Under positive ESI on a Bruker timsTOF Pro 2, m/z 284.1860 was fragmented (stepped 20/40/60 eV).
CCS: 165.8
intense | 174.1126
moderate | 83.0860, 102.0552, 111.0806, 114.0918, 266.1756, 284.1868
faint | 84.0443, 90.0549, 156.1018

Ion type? [M+H]+
Possible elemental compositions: C8H25N7O2S (-1.1 ppm), C15H25NO4 (+1.3 ppm), C13H27F2NOS (+2.1 ppm); 12 CHNOPSFCl formulas within 10 ppm
Top-ranked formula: C15H25NO4
What's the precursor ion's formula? C15H26NO4+
Assigned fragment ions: 266.1756 C15H24NO3+, 174.1126 C8H16NO3+, 114.0918 C6H12NO+, 102.0552 C4H8NO2+, 83.0860 C6H11+
Key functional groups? carboxylic acid, amide
Enter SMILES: O=C(CC1CCCC1)N(CCC(=O)O)C1CCOCC1
